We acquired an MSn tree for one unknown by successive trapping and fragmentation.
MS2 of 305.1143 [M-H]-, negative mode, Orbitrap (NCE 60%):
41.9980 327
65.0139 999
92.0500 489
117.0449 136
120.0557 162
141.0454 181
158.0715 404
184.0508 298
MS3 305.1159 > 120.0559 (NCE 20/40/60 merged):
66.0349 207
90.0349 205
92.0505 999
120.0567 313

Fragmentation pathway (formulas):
C16H13N6O- -(C10H7N3O)-> C6H6N3-
Question: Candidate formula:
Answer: C16H14N6O
Question: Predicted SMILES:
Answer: Nc1c(C(=O)NN=Cc2cccnc2)cnn1-c1ccccc1
